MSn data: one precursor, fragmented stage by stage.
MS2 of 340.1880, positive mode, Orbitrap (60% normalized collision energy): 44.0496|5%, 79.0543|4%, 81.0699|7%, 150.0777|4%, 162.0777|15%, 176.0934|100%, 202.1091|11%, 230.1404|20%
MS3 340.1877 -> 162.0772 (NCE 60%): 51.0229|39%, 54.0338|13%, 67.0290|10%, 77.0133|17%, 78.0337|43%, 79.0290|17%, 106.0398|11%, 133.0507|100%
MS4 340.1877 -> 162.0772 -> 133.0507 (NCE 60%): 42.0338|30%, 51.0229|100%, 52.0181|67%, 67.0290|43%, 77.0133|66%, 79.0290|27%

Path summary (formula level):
C17H22N7O+ -(C10H14N2O)-> C7H8N5+ -(CH3N)-> C6H5N4+
{"adduct": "[M+H]+", "formula": "C17H21N7O", "smiles": "n1cc(C)cnc1OCC1CCCN(c2ncnc3c2cnn3C)C1"}
